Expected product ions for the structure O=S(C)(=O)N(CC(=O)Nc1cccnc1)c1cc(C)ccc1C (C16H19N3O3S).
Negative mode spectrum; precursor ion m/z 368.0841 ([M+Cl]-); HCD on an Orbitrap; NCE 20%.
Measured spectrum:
254.1281|100, 332.1052|36, 238.0526|11, 78.9851|10, 252.1127|2
